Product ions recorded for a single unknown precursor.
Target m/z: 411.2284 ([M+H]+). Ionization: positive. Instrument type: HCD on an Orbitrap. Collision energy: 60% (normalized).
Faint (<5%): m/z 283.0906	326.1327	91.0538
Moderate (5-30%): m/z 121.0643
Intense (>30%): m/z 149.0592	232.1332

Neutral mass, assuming [M+H]+: 411.2284 - 1.0073 = 410.2211 Da.
36 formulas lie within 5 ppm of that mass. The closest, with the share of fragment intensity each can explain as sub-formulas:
C17H30N8O2S -0.3 ppm, 97%
C24H30N2O4 +1.4 ppm, 97%
C21H31FN2O5 -1.4 ppm, 97%
Equal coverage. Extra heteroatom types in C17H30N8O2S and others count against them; C24H30N2O4 stands (+1.4 ppm, RDBE 11).
Assign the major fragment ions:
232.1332 C14H18NO2+, loss of C10H13NO2
149.0592 C9H9O2+, loss of C15H22N2O2
121.0643 C8H9O+, loss of C16H22N2O3
Fragment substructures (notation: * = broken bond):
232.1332 *CC1CCCN1C(=O)c1ccc(OC)cc1C
149.0592 *C(=O)c1ccc(OC)cc1C
121.0643 *c1ccc(OC)cc1C
Confirmed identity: 4-{[1-(4-METHOXY-2-METHYLBENZOYL)PYRROLIDIN-2-YL]METHOXY}-N-(PROPAN-2-YL)BENZAMIDE, C24H30N2O4, COc1ccc(C(=O)N2CCCC2COc2ccc(C(=O)NC(C)C)cc2)c(C)c1
